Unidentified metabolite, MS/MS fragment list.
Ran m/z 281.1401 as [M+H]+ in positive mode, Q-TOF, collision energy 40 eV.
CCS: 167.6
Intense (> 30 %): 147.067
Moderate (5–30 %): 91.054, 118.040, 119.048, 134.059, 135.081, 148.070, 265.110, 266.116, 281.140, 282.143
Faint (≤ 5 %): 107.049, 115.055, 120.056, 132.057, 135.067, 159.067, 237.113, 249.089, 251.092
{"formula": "C16H16N4O", "smiles": "COc1ccc2c(c1)CN(c1ncnc3[nH]ccc13)CC2", "name": "7-methoxy-2-{7H-pyrrolo[2,3-d]pyrimidin-4-yl}-1,2,3,4-tetrahydroisoquinoline"}
